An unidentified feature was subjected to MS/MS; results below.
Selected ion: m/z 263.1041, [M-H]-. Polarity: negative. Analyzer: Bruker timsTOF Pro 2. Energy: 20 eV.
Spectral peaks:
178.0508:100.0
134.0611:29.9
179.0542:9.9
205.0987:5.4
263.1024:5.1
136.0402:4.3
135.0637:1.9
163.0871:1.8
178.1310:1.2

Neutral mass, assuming [M-H]-: 263.1041 + 1.0073 = 264.1114 Da.
Within 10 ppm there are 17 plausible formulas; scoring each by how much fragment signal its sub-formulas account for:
C13H16N2O4 +1.4 ppm, 92%
C11H18F2N2OS +2.2 ppm, 93%
C8H17ClN6O2 +4.6 ppm, 71%
C7H17N6O3P +5.3 ppm, 94%
Candidate C13H16N2O4 preferred (+1.4 ppm, RDBE 7); candidates such as C7H17N6O3P achieve the same coverage only with more heteroatom kinds.
Fragment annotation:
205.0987 C11H13N2O2-, loss of C2H2O2
178.0508 C9H8NO3-, loss of C4H7NO
136.0402 C7H6NO2-, loss of C6H9NO2
134.0611 C8H8NO-, loss of C5H7NO3
Record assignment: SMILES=CCNC(=O)COC(=O)c1cccc(NC(C)=O)c1; formula=C13H16N2O4
